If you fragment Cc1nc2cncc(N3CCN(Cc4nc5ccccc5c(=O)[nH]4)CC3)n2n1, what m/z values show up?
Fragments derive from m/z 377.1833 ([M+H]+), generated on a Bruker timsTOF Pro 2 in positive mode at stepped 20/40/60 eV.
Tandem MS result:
dominant | 377.1841 / 231.1359
intermediate | 216.1124 / 202.1084 / 176.0936 / 148.0866 / 135.0724 / 123.0670
